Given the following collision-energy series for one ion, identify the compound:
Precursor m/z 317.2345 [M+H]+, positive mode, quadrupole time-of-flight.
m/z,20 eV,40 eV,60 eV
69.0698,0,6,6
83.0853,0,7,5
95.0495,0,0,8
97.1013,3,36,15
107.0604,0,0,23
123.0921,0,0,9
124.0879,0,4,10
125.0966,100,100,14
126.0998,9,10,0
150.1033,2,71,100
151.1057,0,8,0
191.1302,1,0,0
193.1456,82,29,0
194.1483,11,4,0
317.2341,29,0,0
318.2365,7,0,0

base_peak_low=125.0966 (C8H13O+); base_peak_high=150.1033 (C8H12N3+)
{"fragments": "193.1456 C10H17N4+, 150.1033 C8H12N3+, 125.0966 C8H13O+, 107.0604 C6H7N2+, 97.1013 C7H13+", "formula": "C18H28N4O", "smiles": "Cc1cc(C)nc(N2CCN(C(=O)C3C(C)(C)C3(C)C)CC2)n1"}
